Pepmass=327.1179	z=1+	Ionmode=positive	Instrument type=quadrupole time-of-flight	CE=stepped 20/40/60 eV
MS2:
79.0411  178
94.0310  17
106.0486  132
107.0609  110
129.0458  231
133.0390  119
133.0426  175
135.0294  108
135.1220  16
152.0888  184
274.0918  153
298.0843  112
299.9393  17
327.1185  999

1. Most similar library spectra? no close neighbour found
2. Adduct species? [M+H]+
3. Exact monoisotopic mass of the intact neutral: 326.1103
4. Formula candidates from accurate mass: C13H13F3N6O (+1.0 ppm), C10H14F4N6O2 (-2.5 ppm), C11H21ClFN4O2P (+9.7 ppm); 63 CHNOPSFCl formulas within 10 ppm
5. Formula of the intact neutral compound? C13H13F3N6O
6. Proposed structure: Cn1nnc2cc(C(=O)N(CCC#N)CCC(F)(F)F)cnc21
